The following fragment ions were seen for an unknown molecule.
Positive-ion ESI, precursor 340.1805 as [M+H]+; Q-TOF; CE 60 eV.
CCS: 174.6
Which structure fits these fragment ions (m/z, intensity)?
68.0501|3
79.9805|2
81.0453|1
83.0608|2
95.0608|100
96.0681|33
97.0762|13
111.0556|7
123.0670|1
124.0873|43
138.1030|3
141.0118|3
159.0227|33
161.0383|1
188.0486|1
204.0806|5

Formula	C15H25N5O2S
Smiles	CCN(Cc1cnn(C)c1)S(=O)(=O)c1c(C)nn(C(C)C)c1C
